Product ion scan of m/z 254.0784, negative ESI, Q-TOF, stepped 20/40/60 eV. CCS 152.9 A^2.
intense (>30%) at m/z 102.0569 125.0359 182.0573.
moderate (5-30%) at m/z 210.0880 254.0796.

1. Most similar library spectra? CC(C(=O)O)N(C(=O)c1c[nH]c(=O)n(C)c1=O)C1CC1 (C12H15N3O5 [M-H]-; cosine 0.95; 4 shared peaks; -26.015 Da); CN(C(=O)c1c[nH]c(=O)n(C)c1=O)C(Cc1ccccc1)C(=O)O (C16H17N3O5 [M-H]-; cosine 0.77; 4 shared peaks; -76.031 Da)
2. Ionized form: [M-H]-
3. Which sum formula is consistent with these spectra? C10H13N3O5
4. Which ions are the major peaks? 210.0880 C9H12N3O3-; 182.0573 C7H8N3O3-; 125.0359 C5H5N2O2-; 102.0569 C4H8NO2-
5. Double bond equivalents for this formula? 6
6. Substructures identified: carboxylic acid, amide, pyrimidine
7. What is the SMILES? CC(C(=O)O)N(C)C(=O)c1c[nH]c(=O)n(C)c1=O
